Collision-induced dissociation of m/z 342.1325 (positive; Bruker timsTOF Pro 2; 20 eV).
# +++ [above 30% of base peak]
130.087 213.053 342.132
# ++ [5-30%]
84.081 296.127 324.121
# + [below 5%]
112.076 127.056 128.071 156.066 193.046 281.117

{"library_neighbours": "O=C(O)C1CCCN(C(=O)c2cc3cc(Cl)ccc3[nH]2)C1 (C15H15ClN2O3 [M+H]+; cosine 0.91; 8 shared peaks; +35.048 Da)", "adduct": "[M+H]+", "neutral_mass": "341.1239", "formula": "C17H18F3NO3", "fragments": "324.121 C17H17F3NO2+; 296.127 C16H17F3NO+; 213.053 C11H8F3O+; 193.046 C11H7F2O+; 156.066 C7H10NO3+; 130.087 C6H12NO2+; 112.076 C6H10NO+; 84.081 C5H10N+", "groups": "carboxylic acid; amide; benzene ring; pyrrolidine; trifluoromethyl", "smiles": "CC1(C(=O)O)CCN(C(=O)C2CC2c2ccc(C(F)(F)F)cc2)C1"}
